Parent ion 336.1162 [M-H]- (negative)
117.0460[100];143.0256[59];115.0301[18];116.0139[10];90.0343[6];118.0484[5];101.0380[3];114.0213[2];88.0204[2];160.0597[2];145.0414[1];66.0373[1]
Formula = C19H16FN3O2
Fragments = 143.0256 C8H3N2O-; 117.0460 C7H5N2-; 116.0139 C7H2NO-; 115.0301 C7H3N2-; 90.0343 C6H4N-
Smiles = N#Cc1ccc(NC(=O)C(=O)N2CCC(c3cccc(F)c3)C2)cc1
Name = N-(4-cyanophenyl)-2-[3-(3-fluorophenyl)pyrrolidin-1-yl]-2-oxoacetamide
Instrument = Bruker timsTOF Pro 2
Collision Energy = 60 eV
Ccs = 185.6
